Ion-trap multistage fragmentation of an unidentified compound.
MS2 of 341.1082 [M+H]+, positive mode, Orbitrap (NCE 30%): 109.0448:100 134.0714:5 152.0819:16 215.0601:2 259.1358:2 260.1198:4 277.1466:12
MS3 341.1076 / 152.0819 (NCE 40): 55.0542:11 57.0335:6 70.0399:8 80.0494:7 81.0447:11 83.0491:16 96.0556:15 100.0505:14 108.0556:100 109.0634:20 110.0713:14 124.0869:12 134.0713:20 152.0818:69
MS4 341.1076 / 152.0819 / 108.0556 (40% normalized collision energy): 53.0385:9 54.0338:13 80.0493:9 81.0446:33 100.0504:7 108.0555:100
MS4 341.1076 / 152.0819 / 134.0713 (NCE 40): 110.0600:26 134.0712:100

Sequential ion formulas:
C14H18FN4O3S+, minus C7H8FNO2S gives C7H10N3O+, minus C2H4O gives C5H6N3+
C14H18FN4O3S+, minus C7H8FNO2S gives C7H10N3O+, minus H2O gives C7H8N3+
Which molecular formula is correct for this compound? C14H17FN4O3S
Which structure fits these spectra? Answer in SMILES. O=S(=O)(Cc1ccccc1F)NCC1CCC(c2ncn[nH]2)O1
